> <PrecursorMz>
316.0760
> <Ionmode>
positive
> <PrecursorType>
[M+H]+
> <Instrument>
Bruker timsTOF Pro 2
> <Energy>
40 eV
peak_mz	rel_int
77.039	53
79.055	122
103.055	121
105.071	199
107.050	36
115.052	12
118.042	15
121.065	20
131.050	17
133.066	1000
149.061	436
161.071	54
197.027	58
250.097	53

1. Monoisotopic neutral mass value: 315.0678
2. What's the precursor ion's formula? C15H14N3O3S+
3. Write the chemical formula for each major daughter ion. 133.066 C9H9O+; 105.071 C8H9+; 79.055 C6H7+
4. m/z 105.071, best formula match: C8H9+
5. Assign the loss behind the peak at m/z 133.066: C6H5N3O2S
6. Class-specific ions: 77.039 = phenyl
7. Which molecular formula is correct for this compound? C15H13N3O3S
8. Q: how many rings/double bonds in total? 11
9. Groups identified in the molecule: nitrile, sulfonamide, benzene ring, pyridine
10. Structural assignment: CC1Cc2cc(S(=O)(=O)Nc3ccc(C#N)cn3)ccc2O1
